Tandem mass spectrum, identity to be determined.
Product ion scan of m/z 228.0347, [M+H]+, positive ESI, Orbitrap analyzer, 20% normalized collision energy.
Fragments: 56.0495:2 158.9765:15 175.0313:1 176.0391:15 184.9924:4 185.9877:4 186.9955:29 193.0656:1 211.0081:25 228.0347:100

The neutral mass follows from [M+H]+ as 228.0347 - 1.0073 = 227.0274 Da.
Formula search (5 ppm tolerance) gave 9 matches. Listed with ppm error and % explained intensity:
C6H8ClF2N3O2 +0.5 ppm, 83%
C5H8F2N3O3P +1.3 ppm, 83%
C11H11Cl2N +2.5 ppm, 99%
C11H11Cl2N is favoured by the fragmentation data (+2.5 ppm; RDBE 6).
Fragment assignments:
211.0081 C11H9Cl2+, loss of ammonia (H3N)
186.9955 C8H7Cl2N+, loss of C3H5
185.9877 C8H6Cl2N+, loss of C3H6
184.9924 C9H7Cl2+, loss of C2H5N
176.0391 C11H9Cl+, loss of ClH3N
158.9765 C7H5Cl2+, loss of C4H7N
Putative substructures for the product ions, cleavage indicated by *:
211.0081 *CC1CC1(C*)c1ccc(Cl)c(Cl)c1
184.9924 *C1CC1(*)c1ccc(Cl)c(Cl)c1
Thus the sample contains Amitifadine (C11H11Cl2N), drawn as Clc1ccc(C23CNCC2C3)cc1Cl.
What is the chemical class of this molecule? Phenylpiperidines
